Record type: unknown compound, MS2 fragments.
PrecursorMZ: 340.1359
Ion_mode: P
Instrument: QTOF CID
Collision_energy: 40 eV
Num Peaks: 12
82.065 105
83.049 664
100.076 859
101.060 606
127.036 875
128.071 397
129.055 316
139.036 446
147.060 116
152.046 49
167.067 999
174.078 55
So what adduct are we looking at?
[M+H]+
Candidate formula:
C17H19F2NO4
Assigned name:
rac-(2R,3R,5R)-5-{[1-(2,4-difluorophenyl)cyclobutyl]carbamoyl}-3-methyloxolane-2-carboxylic acid
Assigned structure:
CC1CC(C(=O)NC2(c3ccc(F)cc3F)CCC2)OC1C(=O)O
